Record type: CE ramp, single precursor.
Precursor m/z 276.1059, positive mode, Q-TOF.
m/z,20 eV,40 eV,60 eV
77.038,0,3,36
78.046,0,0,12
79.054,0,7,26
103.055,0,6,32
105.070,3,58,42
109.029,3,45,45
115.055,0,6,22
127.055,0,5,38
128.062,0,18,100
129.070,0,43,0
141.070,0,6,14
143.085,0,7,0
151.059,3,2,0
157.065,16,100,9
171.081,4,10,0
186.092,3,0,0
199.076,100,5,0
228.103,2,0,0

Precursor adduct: [M+H]+
Fragment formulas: 199.076 C13H11O2+, 109.029 C6H5O2+, 105.070 C8H9+, 103.055 C8H7+, 79.054 C6H7+, 78.046 C6H6+, 77.038 C6H5+
Formula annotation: C15H17NO2S
Report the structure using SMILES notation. CSCc1cccc(CNC(=O)c2ccoc2C)c1
